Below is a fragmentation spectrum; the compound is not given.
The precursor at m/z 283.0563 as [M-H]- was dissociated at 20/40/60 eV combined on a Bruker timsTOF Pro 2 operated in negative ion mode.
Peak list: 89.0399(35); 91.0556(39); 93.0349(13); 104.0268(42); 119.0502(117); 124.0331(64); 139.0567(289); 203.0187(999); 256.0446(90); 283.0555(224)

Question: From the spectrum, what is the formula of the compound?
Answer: C12H13FN2O3S
Question: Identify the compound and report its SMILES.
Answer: COc1ccc(S(=O)(=O)NC2(C#N)CC2)c(C)c1F
